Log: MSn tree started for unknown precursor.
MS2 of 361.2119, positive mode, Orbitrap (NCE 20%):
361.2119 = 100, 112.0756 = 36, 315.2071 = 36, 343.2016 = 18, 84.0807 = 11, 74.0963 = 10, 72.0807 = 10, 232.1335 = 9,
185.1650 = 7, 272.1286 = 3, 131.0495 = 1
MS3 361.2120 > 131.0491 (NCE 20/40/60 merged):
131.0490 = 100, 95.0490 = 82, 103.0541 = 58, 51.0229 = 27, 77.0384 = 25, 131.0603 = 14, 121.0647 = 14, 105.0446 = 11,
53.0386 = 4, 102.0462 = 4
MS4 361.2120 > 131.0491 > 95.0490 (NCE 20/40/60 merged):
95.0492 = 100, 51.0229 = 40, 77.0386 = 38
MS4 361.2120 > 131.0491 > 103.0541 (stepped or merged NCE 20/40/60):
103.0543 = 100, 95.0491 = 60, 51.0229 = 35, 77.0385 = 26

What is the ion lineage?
C20H29N2O4+ -(C11H22N2O3)-> C9H7O+ -(C3)-> C6H7O+
C20H29N2O4+ -(C11H22N2O3)-> C9H7O+ -(CO)-> C8H7+
Q: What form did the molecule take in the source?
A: [M+H]+
Q: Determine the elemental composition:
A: C20H28N2O4
Q: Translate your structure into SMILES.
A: CC(C)N(C)C(=O)C1CCN(C(=O)CCc2ccc(C(=O)O)cc2)CC1
